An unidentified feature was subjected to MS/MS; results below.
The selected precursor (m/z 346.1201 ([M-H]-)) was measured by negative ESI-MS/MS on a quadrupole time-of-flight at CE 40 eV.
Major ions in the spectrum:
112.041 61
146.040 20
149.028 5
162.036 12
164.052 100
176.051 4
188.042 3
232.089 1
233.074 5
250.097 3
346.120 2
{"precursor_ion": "C17H17FN3O4-", "formula": "C17H18FN3O4", "groups": "amide; lactam; imide; benzene ring; aryl fluoride", "smiles": "O=C1CC(C(=O)NCCN2C(=O)CCCC2=O)c2ccc(F)cc2N1"}
